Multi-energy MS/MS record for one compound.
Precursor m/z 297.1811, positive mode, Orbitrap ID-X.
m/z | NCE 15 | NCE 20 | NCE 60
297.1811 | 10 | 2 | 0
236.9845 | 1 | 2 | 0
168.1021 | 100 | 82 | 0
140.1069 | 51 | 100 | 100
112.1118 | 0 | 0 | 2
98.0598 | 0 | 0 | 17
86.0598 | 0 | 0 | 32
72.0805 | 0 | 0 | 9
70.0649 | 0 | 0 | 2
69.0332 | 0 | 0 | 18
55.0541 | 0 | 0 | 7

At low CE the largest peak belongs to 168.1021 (C9H14NO2+); by high CE, 140.1069 (C8H14NO+) is largest.
What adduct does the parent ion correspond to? [M+H]+
Key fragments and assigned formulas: 168.1021 C9H14NO2+, 140.1069 C8H14NO+, 98.0598 C5H8NO+, 86.0598 C4H8NO+, 69.0332 C4H5O+
Write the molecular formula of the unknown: C15H24N2O4
SMILES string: CC(C)C(C(=O)N1CC2COCC(C1)O2)N1CCCC1=O
